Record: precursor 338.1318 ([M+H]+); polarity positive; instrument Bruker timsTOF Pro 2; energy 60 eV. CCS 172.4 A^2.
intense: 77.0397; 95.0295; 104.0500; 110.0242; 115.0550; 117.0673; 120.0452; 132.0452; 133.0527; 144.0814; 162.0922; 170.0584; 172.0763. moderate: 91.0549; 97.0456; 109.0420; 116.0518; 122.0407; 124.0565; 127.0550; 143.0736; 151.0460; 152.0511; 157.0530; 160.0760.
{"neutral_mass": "337.1238", "precursor_ion": "C16H18F2N3O3+", "fragments": "170.0584 C11H8NO+, 160.0760 C10H10NO+, 152.0511 C8H7FNO+, 133.0527 C8H7NO+, 127.0550 C7H8FO+, 110.0242 C5H4NO2+, 104.0500 C7H6N+, 95.0295 C6H4F+", "formula": "C16H17F2N3O3", "rdbe": "9", "groups": "amide; aniline nitrogen; benzene ring; pyrrolidine", "smiles": "Cc1cc(C(=O)NC2CCN(c3ccccc3OC(F)F)C2)no1"}
